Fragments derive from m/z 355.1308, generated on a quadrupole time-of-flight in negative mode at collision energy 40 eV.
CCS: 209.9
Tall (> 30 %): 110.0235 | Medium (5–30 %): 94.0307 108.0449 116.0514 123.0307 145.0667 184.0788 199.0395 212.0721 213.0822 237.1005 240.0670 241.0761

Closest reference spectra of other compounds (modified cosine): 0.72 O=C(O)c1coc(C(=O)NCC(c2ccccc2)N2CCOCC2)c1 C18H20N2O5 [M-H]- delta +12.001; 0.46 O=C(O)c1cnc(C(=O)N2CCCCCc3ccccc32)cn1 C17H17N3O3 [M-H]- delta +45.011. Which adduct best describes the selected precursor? [M-H]-. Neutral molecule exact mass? 356.1372. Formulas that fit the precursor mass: C19H20N2O5 (+2.4 ppm), C20H21FN2OS (+6.2 ppm), C19H21ClN4O (-6.5 ppm), C12H22F6N2OS (+6.7 ppm), C12H25FN4O3S2 (+8.0 ppm); 79 CHNOPSFCl formulas within 10 ppm. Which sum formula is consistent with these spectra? C19H20N2O5. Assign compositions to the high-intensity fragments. 212.0721 C13H10NO2-; 184.0788 C12H10NO-; 94.0307 C5H4NO-. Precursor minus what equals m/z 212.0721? C6H9NO3. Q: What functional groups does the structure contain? carboxylic acid, amide, benzene ring, pyrrolidine, furan. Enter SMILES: O=C(O)c1coc(C(=O)NC(Cc2ccccc2)C(=O)N2CCCC2)c1.
